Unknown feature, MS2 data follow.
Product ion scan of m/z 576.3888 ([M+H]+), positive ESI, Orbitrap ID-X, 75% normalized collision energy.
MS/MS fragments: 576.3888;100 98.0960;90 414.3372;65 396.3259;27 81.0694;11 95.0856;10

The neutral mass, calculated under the [M+H]+ assumption, is 576.3888 - 1.0073 = 575.3815 Da.
With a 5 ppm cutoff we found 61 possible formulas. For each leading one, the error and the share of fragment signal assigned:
C24H50ClF4N9 +0.2 ppm, 100%
C32H48F3N5O +0.7 ppm, 100%
C33H53NO7 -1.2 ppm, 100%
C30H53N7S2 +2.0 ppm, 100%
Product-ion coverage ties C33H53NO7 with C30H53N7S2; formula assigned as C33H53NO7 (-1.2 ppm, RDBE 8).
The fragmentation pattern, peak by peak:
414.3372 C27H44NO2+, loss of an anhydrohexose (C6H10O5)
396.3259 C27H42NO+, loss of a hexose (C6H12O6)
98.0960 C6H12N+, loss of C27H42O7
95.0856 C7H11+, loss of C26H43NO7
81.0694 C6H9+, loss of C27H45NO7
Bond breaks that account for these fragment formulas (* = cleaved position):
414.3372 *OC1CCC2C(=O)CC3C4CCC5C(C)C6CCC(C)CN6CC5C4CC3C2(C)C1
396.3259 *C1CCC2C(=O)CC3C4CCC5C(C)C6CCC(C)CN6CC5C4CC3C2(C)C1
98.0960 *C1CCC(C)CN1*
The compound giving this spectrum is 6-oxocevan-2-yl hexopyranoside, C33H53NO7, SMILES CC1CCC2C(C)C3CCC4C(CC5C4CC(=O)C4CCC(OC6OC(CO)C(O)C(O)C6O)CC45C)C3CN2C1.
